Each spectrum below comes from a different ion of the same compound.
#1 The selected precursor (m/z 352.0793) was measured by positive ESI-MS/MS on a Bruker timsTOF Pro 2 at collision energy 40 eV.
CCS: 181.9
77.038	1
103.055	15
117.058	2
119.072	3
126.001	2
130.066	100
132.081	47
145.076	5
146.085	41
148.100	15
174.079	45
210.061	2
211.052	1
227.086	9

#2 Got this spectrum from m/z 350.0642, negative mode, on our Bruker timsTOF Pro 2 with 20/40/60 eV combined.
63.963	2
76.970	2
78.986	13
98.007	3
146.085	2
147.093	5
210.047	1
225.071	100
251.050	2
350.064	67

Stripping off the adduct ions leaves 351.0720 from 352.0793 as [M+H]+; 351.0715 from 350.0642 as [M-H]-.
formula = C15H17N3O3S2
fragments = from the [M+H]+ precursor, 174.079 C10H10N2O+, 148.100 C9H12N2+, 146.085 C9H10N2+, 132.081 C9H10N+, 130.066 C9H8N+
smiles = CS(=O)(=O)Nc1cccc2c1CCN(C(=O)Nc1ccsc1)C2
